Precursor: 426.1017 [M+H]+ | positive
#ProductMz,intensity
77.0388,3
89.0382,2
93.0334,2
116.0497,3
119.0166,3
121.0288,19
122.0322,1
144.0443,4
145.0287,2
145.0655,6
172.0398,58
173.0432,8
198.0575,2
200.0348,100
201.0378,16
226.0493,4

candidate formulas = C22H19NO6S (+2.6 ppm), C12H18ClF2N9O2S (-3.9 ppm), C14H18ClF2N5O6 (+7.2 ppm), C19H19Cl2F2N5 (-9.7 ppm); 237 CHNOPSFCl formulas within 10 ppm
formula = C22H19NO6S
fragments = 200.0348 C11H6NO3+, 172.0398 C10H6NO2+, 145.0655 C10H9O+
diagnostic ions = 77.0388 = phenyl
smiles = COc1ccc(C2c3c(oc4ccccc4c3=O)C(=O)N2C2CCS(=O)(=O)C2)cc1
instrument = Bruker timsTOF Pro 2
collision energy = 60 eV
ccs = 197.9
